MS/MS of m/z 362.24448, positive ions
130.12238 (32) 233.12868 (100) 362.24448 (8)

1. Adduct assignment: [M+H]+
2. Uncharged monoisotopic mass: 361.2365
3. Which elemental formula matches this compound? C20H31N3O3
4. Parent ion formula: C20H32N3O3+
5. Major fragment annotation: 233.12868 C13H17N2O2+; 130.12238 C7H16NO+
6. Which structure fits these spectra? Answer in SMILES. COc1ccccc1N1CCC(NC(=O)N2CCCC2CC(C)O)CC1
7. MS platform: Orbitrap ID-X
8. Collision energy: 20% (normalized)
